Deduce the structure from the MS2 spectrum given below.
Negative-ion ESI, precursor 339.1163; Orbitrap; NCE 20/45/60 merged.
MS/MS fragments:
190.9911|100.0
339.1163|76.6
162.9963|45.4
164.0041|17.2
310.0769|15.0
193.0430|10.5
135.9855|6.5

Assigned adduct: [M-H]-. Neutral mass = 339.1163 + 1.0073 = 340.1236 Da.
37 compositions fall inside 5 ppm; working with C19H20N2O2S (-2.9 ppm; RDBE 11).
What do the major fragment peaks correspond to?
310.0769 C17H14N2O2S-, loss of C2H5
193.0430 C9H9N2OS-, loss of C10H10O
190.9911 C8H3N2O2S-, loss of C11H16
164.0041 C7H4N2OS-, loss of C12H15O
162.9963 C7H3N2OS-, loss of C12H16O
Annotated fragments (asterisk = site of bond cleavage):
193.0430 *Nc1nc2ccc(OCC)cc2s1
190.9911 *Oc1ccc2nc(NC(*)=O)sc2c1
164.0041 *Nc1nc2ccc(O*)cc2s1
162.9963 *Nc1nc2ccc(O*)cc2s1
Conclusion: N-(6-Ethoxy-benzothiazol-2-yl)-2-phenyl-butyramide, C19H20N2O2S, CCOc1ccc2nc(NC(=O)C(CC)c3ccccc3)sc2c1.
